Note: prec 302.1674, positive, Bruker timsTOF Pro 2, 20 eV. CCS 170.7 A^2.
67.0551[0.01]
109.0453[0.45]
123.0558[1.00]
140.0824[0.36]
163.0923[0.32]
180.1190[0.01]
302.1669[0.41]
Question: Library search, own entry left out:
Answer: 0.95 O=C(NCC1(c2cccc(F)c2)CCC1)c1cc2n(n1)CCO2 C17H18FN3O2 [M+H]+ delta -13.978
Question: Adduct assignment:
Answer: [M+H]+
Question: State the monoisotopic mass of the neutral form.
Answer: 301.1590
Question: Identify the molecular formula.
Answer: C17H20FN3O
Question: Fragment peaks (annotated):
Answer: 140.0824 C6H10N3O+, 123.0558 C6H7N2O+, 109.0453 C7H6F+
Question: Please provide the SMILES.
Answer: Cc1[nH]nc(C(=O)NCC2(c3ccc(F)cc3)CCC2)c1C
